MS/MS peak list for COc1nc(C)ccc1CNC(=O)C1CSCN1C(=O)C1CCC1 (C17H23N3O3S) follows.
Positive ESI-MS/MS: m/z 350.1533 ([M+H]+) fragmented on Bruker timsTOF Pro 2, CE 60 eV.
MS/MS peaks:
77.0387 21 C6H5+
79.0543 25
88.0214 9 C3H6NS+
93.0573 7 C6H7N+
106.0654 100 C7H8N+
108.0811 25 C7H10N+
122.0606 17 C7H8NO+
136.0764 26 C8H10NO+
Ion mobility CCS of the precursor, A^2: 177.2
